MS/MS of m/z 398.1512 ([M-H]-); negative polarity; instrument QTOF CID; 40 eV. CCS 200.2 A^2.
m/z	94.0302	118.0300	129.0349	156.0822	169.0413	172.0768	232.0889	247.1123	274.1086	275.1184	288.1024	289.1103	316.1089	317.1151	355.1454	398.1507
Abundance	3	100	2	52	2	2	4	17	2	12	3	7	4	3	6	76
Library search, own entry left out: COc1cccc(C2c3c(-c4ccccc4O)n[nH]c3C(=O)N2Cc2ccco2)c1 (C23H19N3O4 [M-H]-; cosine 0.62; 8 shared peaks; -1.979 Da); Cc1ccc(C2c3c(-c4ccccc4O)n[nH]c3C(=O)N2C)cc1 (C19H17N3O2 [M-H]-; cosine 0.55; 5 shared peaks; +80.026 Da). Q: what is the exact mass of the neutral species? 399.1583. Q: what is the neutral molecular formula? C24H21N3O3. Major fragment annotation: 275.1184 C18H15N2O-, 156.0822 C11H10N-, 118.0300 C7H4NO-. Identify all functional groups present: lactam, phenol, benzene ring, furan, pyrazole. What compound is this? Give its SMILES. CCc1ccc(C2c3c(-c4ccccc4O)n[nH]c3C(=O)N2Cc2ccco2)cc1.
